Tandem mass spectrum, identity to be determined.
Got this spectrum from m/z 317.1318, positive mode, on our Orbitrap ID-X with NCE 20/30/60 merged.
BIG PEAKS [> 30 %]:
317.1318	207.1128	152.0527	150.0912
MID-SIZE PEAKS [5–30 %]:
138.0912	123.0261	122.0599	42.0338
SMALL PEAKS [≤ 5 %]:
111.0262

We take [M+H]+, so the intact neutral weighs 317.1318 - 1.0073 = 316.1245 Da.
25 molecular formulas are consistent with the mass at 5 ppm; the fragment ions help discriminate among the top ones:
C17H20N2O2S -0.1 ppm, 100%
C8H22FN6O2PS -0.4 ppm, 60%
C14H18F2N2O4 +3.4 ppm, 66%
C14H21FN2O3S -3.7 ppm, 100%
C10H17FN8OS +4.8 ppm, 100%
Coverage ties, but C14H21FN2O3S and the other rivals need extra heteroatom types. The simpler C17H20N2O2S is right (-0.1 ppm; RDBE 9).
Fragment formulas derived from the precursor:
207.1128 C11H15N2O2+, loss of C6H6S
152.0527 C8H10NS+, loss of C9H11NO2
150.0912 C9H12NO+, loss of C8H9NOS
122.0599 C7H8NO+, loss of C10H13NOS
42.0338 C2H4N+, loss of C15H17NO2S
Structural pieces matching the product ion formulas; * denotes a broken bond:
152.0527 *CN1CCc2sccc2C1
122.0599 *COc1ccc(N*)cc1
Result: N-(4-ethoxyphenyl)-2-{4H,5H,6H,7H-thieno[3,2-c]pyridin-5-yl}acetamide | C17H20N2O2S | CCOc1ccc(NC(=O)CN2CCc3sccc3C2)cc1
